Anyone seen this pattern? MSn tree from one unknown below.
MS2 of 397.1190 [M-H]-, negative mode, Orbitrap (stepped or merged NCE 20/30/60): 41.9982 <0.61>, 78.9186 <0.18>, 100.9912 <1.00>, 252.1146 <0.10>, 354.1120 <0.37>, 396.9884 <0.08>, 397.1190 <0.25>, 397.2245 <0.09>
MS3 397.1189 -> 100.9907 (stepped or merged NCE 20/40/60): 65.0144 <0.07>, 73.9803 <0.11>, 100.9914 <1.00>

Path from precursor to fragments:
C19H18ClN6O2- -(C16H16N4O2)-> C3H2ClN2-
What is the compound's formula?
C19H19ClN6O2
Report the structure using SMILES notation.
Cn1ncc2c1CCN(C(=O)c1ccc(Cn3cc(Cl)cn3)cc1)C2C(N)=O
